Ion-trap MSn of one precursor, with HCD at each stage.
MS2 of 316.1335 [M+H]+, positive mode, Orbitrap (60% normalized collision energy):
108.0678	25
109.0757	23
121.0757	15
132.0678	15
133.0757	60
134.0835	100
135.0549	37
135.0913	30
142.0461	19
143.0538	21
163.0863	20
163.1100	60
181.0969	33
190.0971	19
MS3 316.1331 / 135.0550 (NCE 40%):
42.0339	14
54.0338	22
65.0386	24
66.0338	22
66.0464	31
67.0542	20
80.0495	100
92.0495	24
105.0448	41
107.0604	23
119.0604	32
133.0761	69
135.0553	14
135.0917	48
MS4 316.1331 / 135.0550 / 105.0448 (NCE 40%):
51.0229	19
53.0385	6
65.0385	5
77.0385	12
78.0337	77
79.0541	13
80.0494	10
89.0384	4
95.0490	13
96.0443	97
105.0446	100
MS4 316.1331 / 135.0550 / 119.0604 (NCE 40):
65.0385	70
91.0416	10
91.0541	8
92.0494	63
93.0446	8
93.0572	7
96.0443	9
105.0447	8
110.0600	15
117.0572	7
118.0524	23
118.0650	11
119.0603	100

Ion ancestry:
C13H22N3O4S+, minus C6H15NO3S gives C7H7N2O+, minus CH2O gives C6H5N2+
C13H22N3O4S+, minus C6H15NO3S gives C7H7N2O+, minus O gives C7H7N2+
Which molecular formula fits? C13H21N3O4S. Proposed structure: CCCS(=O)(=O)N1CCCC(c2nc(C(=O)O)c(C)[nH]2)C1.
